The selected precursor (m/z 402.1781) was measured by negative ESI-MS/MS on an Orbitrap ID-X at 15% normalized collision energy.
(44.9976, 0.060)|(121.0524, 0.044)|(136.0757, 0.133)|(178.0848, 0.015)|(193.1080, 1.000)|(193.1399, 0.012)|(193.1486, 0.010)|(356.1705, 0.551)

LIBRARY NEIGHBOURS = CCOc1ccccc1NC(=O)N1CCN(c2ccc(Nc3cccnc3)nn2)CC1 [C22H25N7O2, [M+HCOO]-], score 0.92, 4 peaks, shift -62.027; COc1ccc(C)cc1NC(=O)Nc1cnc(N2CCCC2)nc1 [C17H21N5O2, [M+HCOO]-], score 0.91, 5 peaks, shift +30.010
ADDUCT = [M+HCOO]-
CANDIDATE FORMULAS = C18H23N5O3 (-0.5 ppm), C10H25ClFN9O2 (-1.3 ppm), C13H24ClN9O (+1.9 ppm), C18H26ClF2N3 (+4.4 ppm); 21 CHNOPSFCl formulas within 5 ppm
FORMULA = C18H23N5O3
FRAGMENTS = 121.0524 C5H5N4-
RDBE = 10
SMILES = COc1ccc(NC(=O)Nc2cnc(OC)nc2N2CCCC2)c(C)c1
